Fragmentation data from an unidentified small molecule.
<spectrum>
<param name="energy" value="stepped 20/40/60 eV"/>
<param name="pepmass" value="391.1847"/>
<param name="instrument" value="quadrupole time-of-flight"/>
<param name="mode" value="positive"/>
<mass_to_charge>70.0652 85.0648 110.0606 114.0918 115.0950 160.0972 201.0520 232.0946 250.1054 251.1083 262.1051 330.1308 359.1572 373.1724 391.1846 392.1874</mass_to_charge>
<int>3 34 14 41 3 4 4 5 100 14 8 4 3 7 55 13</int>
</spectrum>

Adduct [M+H]+ -> M = 391.1847 - 1.0073 = 390.1774 Da
Formula: C18H25F3N2O4, +2.0 ppm, RDBE 6 (one of 102 candidates at 10 ppm).
Working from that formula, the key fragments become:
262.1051 C12H15F3NO2+, loss of C6H11NO2
250.1054 C11H15F3NO2+, loss of C7H11NO2
114.0918 C6H12NO+, loss of C12H14F3NO3
110.0606 C6H8NO+, loss of C12H18F3NO3
85.0648 C5H9O+, loss of C13H17F3N2O3
Fragmentation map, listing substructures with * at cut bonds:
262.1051 *C(=O)N(C)CC(*)COc1ccc(C(F)(F)F)cc1
250.1054 *N(C)CC(O)COc1ccc(C(F)(F)F)cc1
114.0918 *C1(OC)CCNCC1
110.0606 *C(=O)C1(*)CCNCC1
ID: COC1(C(=O)N(C)CC(O)COc2ccc(C(F)(F)F)cc2)CCNCC1  FORMULA: C18H25F3N2O4
